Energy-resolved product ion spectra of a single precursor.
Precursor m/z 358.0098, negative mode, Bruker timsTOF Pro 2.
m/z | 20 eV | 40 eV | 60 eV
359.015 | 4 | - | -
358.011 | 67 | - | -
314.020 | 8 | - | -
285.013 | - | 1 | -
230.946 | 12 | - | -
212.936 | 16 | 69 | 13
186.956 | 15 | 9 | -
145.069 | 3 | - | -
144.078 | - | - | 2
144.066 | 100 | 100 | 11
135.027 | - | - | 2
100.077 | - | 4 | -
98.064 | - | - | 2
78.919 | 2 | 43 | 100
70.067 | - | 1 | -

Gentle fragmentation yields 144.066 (C6H10NO3-) as the main ion, while stronger fragmentation makes 78.919 (Br-) the main ion.
- PRECURSOR_TYPE: [M-H]-
- Interpreted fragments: 212.936 C8H3BrFO-, 186.956 C7H5BrF-, 144.066 C6H10NO3-, 78.919 Br-
- Give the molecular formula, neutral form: C14H15BrFNO4
- Inferred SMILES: C1C(CC(=O)O)OCCN1C(=O)Cc1ccc(F)c(Br)c1
